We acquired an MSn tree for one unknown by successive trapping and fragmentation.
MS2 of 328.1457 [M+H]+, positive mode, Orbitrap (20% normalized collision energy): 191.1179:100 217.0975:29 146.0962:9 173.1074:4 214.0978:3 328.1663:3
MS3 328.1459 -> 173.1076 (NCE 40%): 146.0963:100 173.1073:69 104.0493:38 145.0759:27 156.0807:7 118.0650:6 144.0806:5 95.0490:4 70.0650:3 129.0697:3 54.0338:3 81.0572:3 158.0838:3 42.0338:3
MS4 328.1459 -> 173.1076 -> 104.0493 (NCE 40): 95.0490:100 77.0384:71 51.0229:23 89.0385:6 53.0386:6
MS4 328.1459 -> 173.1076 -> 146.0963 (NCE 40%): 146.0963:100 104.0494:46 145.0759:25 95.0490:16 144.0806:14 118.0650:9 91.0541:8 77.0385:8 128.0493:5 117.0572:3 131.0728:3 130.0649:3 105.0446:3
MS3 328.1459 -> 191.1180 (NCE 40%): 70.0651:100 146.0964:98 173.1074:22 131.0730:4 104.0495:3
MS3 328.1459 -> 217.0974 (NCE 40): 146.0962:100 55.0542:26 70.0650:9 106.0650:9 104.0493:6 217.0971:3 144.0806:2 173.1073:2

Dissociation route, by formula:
C18H19FN3O2+ -(C7H6FNO2)-> C11H13N2+ -(C4H7N)-> C7H6N+
C18H19FN3O2+ -(C7H6FNO2)-> C11H13N2+ -(CHN)-> C10H12N+
C18H19FN3O2+ -(C7H4FNO)-> C11H15N2O+
C18H19FN3O2+ -(C6H6FN)-> C12H13N2O2+
- Which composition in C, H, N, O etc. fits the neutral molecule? C18H18FN3O2
- Structure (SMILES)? c1c(F)cccc1NC(=O)NC1CCCN(c2ccccc2)C1=O
